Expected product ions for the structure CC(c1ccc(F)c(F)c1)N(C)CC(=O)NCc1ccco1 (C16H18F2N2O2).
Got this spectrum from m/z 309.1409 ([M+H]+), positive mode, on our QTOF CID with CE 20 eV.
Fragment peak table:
Large, above 30% of base peak: 81.0339 [C5H5O+] 141.0520 [C8H7F2+] 169.0979 [C8H13N2O2+] | Medium, 5-30%: 98.0606 [C5H8NO+] 101.0715 [C4H9N2O+] | Small, below 5%: 124.0764 289.1351 [C16H18FN2O2+] 309.1409 [C16H19F2N2O2+]
Collision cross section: 170.7
